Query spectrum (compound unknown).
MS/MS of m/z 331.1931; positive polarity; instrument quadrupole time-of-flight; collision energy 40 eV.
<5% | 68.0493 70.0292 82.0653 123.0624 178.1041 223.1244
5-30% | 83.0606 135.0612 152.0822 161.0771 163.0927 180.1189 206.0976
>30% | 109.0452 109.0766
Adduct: [M+H]+
Formula: C18H23FN4O
Smiles: CC(NC(=O)N1CCC(Cc2ccc(F)cc2)C1)c1cnn(C)c1
